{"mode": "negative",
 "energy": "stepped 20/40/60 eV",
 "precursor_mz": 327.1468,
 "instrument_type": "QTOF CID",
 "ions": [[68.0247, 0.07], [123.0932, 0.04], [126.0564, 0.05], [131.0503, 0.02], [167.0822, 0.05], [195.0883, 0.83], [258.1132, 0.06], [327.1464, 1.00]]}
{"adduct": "[M-H]-", "formula": "C17H20N4O3", "smiles": "Cc1ccccc1CC(=O)NC1CC(C(=O)O)CC1n1ccnn1"}
